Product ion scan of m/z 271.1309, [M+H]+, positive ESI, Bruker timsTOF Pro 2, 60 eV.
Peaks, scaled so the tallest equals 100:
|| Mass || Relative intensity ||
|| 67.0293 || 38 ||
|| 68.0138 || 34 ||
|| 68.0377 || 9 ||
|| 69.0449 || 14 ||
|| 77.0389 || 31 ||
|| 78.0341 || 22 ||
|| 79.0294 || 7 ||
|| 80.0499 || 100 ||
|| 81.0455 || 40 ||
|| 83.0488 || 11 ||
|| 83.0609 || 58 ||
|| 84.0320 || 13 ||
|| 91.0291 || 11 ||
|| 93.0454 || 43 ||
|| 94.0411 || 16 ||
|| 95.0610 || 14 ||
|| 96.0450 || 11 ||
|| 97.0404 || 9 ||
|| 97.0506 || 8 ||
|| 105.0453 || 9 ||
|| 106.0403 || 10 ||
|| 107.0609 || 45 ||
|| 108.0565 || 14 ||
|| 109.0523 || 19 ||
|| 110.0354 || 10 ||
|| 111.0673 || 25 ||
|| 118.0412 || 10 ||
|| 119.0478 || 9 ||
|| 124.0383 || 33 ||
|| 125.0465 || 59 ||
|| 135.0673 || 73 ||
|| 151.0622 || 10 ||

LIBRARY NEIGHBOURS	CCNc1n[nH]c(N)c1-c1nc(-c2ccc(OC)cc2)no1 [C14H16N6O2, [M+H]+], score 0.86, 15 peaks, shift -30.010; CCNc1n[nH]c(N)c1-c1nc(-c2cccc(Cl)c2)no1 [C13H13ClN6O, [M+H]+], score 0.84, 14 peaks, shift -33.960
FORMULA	C13H14N6O
DIAGNOSTIC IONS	77.0389 = phenyl
SMILES	CCNc1n[nH]c(N)c1-c1nc(-c2ccccc2)no1
NAME	N3-ethyl-4-(3-phenyl-1,2,4-oxadiazol-5-yl)-1H-pyrazole-3,5-diamine
